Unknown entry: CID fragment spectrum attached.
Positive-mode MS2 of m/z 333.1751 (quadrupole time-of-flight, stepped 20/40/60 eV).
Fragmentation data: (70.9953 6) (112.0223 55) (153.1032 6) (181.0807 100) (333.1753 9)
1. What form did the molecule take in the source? [M+H]+
2. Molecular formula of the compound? C17H24N4OS
3. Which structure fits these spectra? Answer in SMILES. Cc1nc(CN2CCC(Oc3ccnc(CN(C)C)c3)C2)cs1
4. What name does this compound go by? dimethyl({[4-({1-[(2-methyl-1,3-thiazol-4-yl)methyl]pyrrolidin-3-yl}oxy)pyridin-2-yl]methyl})amine
